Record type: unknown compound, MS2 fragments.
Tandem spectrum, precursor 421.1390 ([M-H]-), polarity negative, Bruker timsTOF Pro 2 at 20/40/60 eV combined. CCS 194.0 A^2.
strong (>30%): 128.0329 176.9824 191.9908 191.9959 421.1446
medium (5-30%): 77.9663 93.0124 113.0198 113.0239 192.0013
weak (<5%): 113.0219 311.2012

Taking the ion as [M-H]-, the neutral mass is 421.1390 + 1.0073 = 422.1463 Da.
Mass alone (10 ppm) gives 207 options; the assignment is C21H24F2N2O3S, error -3.1 ppm, RDBE 10.
Annotated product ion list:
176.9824 C6H3F2O2S-, loss of C15H20N2O
113.0219 C6H3F2-, loss of C15H20N2O3S
77.9663 NO2S-, loss of C21H23F2NO
Assigned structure O=C(NCCCc1ccccc1)C1CCN(S(=O)(=O)c2ccc(F)c(F)c2)CC1; molecular formula C21H24F2N2O3S.
